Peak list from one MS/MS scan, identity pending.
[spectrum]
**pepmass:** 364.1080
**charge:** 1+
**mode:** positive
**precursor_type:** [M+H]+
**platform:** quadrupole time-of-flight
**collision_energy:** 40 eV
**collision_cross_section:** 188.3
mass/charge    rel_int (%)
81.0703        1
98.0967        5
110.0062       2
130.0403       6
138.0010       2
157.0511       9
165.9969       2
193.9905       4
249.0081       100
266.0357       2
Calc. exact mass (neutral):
363.1001
Give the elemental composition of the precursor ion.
C15H18N5O4S+
What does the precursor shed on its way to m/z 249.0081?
C6H13NO
Anyone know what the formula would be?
C15H17N5O4S
Translate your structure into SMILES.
C1CCC(O)C(NC(=O)c2ccc3c(c2)S(=O)(=O)Nc2ncnn2-3)C1
